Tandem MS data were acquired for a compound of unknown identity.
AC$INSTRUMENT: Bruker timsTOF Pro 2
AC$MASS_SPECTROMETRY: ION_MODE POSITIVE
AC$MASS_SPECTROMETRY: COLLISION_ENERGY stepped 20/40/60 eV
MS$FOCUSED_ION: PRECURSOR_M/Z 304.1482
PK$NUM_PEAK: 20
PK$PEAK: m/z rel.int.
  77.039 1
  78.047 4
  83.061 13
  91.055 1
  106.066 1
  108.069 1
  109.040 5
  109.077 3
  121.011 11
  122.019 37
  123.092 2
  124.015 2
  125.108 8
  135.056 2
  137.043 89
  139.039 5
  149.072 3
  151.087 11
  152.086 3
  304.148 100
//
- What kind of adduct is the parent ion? [M+H]+
- State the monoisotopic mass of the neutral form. 303.1405
- Determine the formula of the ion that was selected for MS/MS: C16H22N3OS+
- Main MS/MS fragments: 151.087 C8H11N2O+, 137.043 C8H9S+, 125.108 C7H13N2+, 122.019 C7H6S+, 121.011 C7H5S+, 109.040 C5H5N2O+, 83.061 C4H7N2+, 78.047 C6H6+
- Fragment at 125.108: C7H13N2+
- What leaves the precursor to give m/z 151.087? C8H11NS
- Predicted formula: C16H21N3OS
- How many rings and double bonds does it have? 8
- What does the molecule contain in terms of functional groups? amide; thioether; benzene ring; pyrazole
- Report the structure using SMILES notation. CSc1ccc(CNC(=O)c2c(C)n[nH]c2C(C)C)cc1
